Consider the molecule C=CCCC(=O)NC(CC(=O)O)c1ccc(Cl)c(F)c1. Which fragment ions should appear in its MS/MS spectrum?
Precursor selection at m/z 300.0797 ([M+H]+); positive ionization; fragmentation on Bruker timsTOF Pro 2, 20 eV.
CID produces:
100.0764:999[C5H10NO+] 158.0175:543[C7H6ClFN+] 159.0016:453 183.0018:282[C9H5ClFO+] 201.0121:275[C9H7ClFO2+] 218.0384:196[C9H10ClFNO2+] 240.0585:197[C12H12ClFNO+] 300.0803:294[C14H16ClFNO3+]
CCS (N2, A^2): 166.0
